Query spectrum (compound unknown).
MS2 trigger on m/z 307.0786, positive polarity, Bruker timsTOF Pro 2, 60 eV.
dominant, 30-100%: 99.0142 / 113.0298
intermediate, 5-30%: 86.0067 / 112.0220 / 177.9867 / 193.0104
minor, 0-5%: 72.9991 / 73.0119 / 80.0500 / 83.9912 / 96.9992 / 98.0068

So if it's [M+H]+, the molecule itself is 307.0786 - 1.0073 = 306.0713 Da.
Formula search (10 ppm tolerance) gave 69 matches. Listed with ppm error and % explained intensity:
C10H16FN4O2PS -0.8 ppm, 95%
C9H12F2N6O2S +0.9 ppm, 95%
C11H18N2O4S2 +1.7 ppm, 100%
C7H17F2N4O3PS -4.5 ppm, 95%
C12H11FN6OS +4.6 ppm, 100%
Coverage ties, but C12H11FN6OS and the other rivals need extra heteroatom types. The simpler C11H18N2O4S2 is right (+1.7 ppm; RDBE 4).
Product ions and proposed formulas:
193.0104 C5H9N2O2S2+, loss of C6H10O2
177.9867 C4H6N2O2S2+, loss of C7H13O2
113.0298 C5H7NS+, loss of C6H12NO4S
112.0220 C5H6NS+, loss of C6H13NO4S
99.0142 C4H5NS+, loss of C7H14NO4S
Substructure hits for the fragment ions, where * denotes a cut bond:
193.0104 *NS(=O)(=O)c1cnc(CC)s1
177.9867 *Cc1ncc(S(=O)(=O)N*)s1
113.0298 *c1cnc(CC)s1
112.0220 *c1cnc(CC)s1
Confirmed: CCc1ncc(S(=O)(=O)NC(CC(C)C)C(=O)O)s1 (C11H18N2O4S2).
